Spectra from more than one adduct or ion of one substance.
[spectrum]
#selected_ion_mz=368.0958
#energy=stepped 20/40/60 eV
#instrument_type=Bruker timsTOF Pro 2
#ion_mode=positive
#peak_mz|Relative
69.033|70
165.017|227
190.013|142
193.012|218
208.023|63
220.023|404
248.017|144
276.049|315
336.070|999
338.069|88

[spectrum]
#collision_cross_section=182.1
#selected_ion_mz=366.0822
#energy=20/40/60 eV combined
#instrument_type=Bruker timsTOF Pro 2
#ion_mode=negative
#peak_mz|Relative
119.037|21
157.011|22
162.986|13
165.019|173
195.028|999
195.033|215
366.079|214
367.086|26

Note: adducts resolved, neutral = 367.0885 from 368.0958 as [M+H]+; 367.0895 from 366.0822 as [M-H]-.
Write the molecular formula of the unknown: C17H18FNO5S
Exercise: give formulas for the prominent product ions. from the [M+H]+ precursor, 336.070 C16H15FNO4S+, 276.049 C14H11FNO2S+, 193.012 C10H6FOS+, 165.017 C9H6FS+, 69.033 C4H5O+
Which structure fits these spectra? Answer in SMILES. COCc1c(C(=O)NC2(C(=O)OC)CCOC2)sc2cccc(F)c12
